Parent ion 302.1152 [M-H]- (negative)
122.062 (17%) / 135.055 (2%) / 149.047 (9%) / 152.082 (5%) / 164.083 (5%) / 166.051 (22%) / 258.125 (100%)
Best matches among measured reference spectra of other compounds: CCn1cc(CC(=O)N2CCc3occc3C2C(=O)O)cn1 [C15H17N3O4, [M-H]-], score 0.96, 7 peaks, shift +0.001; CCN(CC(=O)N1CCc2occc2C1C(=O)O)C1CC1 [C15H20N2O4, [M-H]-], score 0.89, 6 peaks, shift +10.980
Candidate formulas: C15H17N3O4 (+1.9 ppm), C12H18FN3O5 (-1.9 ppm), C16H13N7 (-2.5 ppm), C12H24ClF2NOS (-3.4 ppm), C15H20ClF2NO (+7.7 ppm); 37 CHNOPSFCl formulas within 10 ppm
Assigned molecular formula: C15H17N3O4
What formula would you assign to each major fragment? 258.125 C14H16N3O2-; 166.051 C8H8NO3-; 164.083 C8H10N3O-; 152.082 C7H10N3O-; 149.047 C8H7NO2-; 122.062 C7H8NO-
What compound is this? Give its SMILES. Cc1nn(C)cc1CC(=O)N1CCc2occc2C1C(=O)O
Instrument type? Bruker timsTOF Pro 2
Energy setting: 20 eV
Collision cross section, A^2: 172.4
